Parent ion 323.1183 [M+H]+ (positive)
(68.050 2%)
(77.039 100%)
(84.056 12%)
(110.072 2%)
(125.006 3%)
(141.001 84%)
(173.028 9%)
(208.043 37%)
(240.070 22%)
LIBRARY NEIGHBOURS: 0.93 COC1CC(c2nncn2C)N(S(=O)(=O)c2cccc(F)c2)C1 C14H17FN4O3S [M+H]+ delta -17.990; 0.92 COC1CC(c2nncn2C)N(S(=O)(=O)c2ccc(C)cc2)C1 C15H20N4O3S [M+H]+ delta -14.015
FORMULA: C14H18N4O3S
DIAGNOSTIC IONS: 77.039 = phenyl
SMILES: COC1CC(c2nncn2C)N(S(=O)(=O)c2ccccc2)C1
INSTRUMENT: Bruker timsTOF Pro 2
COLLISION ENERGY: 40 eV
CCS: 167.8
